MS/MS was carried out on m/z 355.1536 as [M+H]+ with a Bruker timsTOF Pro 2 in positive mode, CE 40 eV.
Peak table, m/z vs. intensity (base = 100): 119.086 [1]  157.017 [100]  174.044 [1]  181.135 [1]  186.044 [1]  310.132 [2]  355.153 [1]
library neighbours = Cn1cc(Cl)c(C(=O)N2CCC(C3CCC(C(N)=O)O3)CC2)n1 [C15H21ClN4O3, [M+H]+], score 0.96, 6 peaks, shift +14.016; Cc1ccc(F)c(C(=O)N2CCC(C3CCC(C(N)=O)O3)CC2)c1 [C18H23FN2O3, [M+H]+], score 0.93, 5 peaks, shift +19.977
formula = C16H23ClN4O3
precursor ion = C16H24ClN4O3+
groups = amide, piperidine, pyrazole, aryl chloride
smiles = Cc1c(Cl)c(C(=O)N2CCC(C3CCC(C(N)=O)O3)CC2)nn1C
